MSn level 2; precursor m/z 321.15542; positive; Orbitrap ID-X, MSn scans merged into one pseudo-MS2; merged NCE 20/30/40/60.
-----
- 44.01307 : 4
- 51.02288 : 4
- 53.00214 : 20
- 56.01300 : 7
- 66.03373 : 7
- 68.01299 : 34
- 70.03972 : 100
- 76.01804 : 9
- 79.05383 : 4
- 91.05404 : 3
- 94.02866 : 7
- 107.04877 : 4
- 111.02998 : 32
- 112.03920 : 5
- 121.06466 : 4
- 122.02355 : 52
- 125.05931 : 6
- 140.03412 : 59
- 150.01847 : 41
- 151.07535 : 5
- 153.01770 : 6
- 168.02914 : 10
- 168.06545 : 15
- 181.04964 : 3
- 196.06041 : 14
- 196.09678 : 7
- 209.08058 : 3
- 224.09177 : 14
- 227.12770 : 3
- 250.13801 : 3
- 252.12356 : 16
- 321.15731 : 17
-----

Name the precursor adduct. [M+H]+. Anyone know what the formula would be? C15H20N4O4. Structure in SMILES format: CCOc1cc(C(=O)Nn2cnnc2)cc(OCC)c1OCC.
